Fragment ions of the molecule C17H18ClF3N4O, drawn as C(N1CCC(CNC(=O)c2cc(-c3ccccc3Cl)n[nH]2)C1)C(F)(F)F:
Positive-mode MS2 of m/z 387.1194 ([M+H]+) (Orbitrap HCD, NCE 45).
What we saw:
55.0540; 3
67.0540; 2
112.0366; 6
138.0525; 3
152.0678; 3
156.0679; 2
164.0681; 16
166.0838; 29
179.0370; 2
183.1104; 6
191.0372; 5
205.0168; 5
207.0322; 32
218.0484; 12
223.0271; 100
